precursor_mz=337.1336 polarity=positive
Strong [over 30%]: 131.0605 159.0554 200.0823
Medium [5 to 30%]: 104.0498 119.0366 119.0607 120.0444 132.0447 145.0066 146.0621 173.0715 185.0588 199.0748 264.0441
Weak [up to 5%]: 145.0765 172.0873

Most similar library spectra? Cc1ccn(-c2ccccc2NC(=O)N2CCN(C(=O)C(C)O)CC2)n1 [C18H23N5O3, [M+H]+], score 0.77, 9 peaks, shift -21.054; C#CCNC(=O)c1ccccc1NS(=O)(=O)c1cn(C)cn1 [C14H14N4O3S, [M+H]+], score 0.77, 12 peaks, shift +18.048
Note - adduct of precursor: [M+H]+
Candidate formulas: C10H15F3N8O2 (-2.0 ppm), C15H20N4O3S (+2.1 ppm), C11H24F3N2O2PS (+4.5 ppm), C12H16N8O4 (-9.3 ppm); 65 CHNOPSFCl formulas within 10 ppm
Neutral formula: C15H20N4O3S
Label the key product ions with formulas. 159.0554 C9H7N2O+; 131.0605 C8H7N2+; 120.0444 C7H6NO+
Proposed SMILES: CCC(C)NC(=O)c1ccccc1NS(=O)(=O)c1cn(C)cn1
Structure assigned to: N-(butan-2-yl)-2-(1-methyl-1H-imidazole-4-sulfonamido)benzamide
Instrument: Bruker timsTOF Pro 2
Collision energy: 40 eV
CCS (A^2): 179.5
